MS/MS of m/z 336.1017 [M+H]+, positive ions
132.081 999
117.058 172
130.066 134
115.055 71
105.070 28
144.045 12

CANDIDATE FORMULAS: C15H17N3O4S (+1.3 ppm), C14H19ClFNO5 (+2.5 ppm), C12H21N3O4S2 (-8.7 ppm); 75 CHNOPSFCl formulas within 10 ppm
FORMULA: C15H17N3O4S
FRAGMENTS: 132.081 C9H10N+, 130.066 C9H8N+, 117.058 C8H7N+, 115.055 C9H7+
RDBE: 9
SMILES: c1(C)nc(S(=O)(=O)N2CCC(C(=O)O)c3ccccc32)cn1C
INSTRUMENT: Bruker timsTOF Pro 2
COLLISION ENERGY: 60 eV
CCS: 167.8
